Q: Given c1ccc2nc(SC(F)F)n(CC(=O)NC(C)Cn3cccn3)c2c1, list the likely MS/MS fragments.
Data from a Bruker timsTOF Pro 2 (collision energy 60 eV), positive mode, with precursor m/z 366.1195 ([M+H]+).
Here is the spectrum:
BEGIN PEAKS
* {81.045, 12} C4H5N2+
* {102.035, 3}
* {104.050, 4}
* {109.076, 7} C6H9N2+
* {118.053, 8}
* {119.061, 43}
* {129.045, 8} C8H5N2+
* {131.061, 14} C8H7N2+
* {144.056, 2} C8H6N3+
* {146.072, 8} C8H8N3+
* {162.025, 8}
* {163.033, 100}
* {165.029, 5}
* {190.020, 3}
* {190.043, 3} C9H8N3S+
* {191.027, 3} C9H7N2OS+
END PEAKS
